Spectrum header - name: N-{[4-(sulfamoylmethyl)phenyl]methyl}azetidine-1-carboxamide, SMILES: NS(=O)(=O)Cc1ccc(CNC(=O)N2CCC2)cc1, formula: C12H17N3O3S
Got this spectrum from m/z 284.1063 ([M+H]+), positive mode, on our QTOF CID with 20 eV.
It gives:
- Dominant (above 30% of base peak): 203.118 [C12H15N2O+]
- Intermediate (5-30%): 184.043 [C8H10NO2S+],284.107 [C12H18N3O3S+]
